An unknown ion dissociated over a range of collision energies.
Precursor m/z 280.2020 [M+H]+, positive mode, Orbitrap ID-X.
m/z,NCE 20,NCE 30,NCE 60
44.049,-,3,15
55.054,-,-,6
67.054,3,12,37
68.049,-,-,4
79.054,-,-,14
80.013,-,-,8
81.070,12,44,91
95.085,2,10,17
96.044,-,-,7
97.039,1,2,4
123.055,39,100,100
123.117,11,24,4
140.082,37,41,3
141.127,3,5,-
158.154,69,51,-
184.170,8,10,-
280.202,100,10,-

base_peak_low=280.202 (C15H26N3O2+); base_peak_high=123.055 (C6H7N2O+)
For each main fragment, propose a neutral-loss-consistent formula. 184.170 C11H22NO+, 158.154 C9H20NO+, 140.082 C6H10N3O+, 123.117 C9H15+, 123.055 C6H7N2O+, 95.085 C7H11+, 81.070 C6H9+, 79.054 C6H7+. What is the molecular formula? C15H25N3O2. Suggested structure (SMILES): CC(NC(CCO)C1CCCCC1)c1ccc(=O)[nH]n1.
